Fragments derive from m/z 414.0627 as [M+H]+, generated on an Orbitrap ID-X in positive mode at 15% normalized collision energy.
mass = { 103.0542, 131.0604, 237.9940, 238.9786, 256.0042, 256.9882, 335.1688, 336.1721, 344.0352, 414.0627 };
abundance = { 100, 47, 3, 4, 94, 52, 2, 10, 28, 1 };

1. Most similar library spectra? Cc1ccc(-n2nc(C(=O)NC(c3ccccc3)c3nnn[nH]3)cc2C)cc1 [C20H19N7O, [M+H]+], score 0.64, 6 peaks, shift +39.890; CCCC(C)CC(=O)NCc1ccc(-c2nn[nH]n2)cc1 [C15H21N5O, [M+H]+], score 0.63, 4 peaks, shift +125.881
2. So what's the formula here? C18H13Cl2N7O
3. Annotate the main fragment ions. 256.0042 C10H8Cl2N3O+, 238.9786 C10H5Cl2N2O+
4. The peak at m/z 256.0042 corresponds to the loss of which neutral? C8H6N4
5. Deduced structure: O=C(NC(c1ccccc1)c1nn[nH]n1)c1ccn(-c2ccc(Cl)cc2Cl)n1
